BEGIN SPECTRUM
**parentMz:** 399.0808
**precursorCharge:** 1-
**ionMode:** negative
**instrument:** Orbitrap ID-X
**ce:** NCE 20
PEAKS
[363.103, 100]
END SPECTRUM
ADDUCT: [M+Cl]-
FORMULA: C15H17FN6O2S
SMILES: c1c(-c2cc(F)c3nc(N)nn3c2)cncc1S(=O)(=O)NC(C)(C)C
